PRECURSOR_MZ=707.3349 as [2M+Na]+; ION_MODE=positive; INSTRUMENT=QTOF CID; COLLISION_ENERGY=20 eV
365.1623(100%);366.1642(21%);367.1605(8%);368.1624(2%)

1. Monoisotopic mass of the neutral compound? 342.1726
2. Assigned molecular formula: C15H26N4O3S
